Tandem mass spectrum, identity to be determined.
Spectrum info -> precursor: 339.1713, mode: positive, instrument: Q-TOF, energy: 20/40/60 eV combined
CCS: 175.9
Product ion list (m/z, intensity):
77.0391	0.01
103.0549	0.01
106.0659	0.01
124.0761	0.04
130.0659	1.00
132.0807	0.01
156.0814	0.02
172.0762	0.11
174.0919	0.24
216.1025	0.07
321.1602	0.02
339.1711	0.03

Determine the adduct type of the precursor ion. [M+H]+. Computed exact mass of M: 338.1630. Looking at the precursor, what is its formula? C20H23N2O3+. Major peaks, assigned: 174.0919 C11H12NO+; 172.0762 C11H10NO+; 130.0659 C9H8N+. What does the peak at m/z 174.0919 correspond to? C11H12NO+. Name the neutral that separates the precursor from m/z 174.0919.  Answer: C9H11NO2. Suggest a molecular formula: C20H22N2O3. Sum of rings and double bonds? 11. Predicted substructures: amide, phenol, benzene ring. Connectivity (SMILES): CC(=O)N1CC(CCC(=O)Nc2cc(C)ccc2O)c2ccccc21.
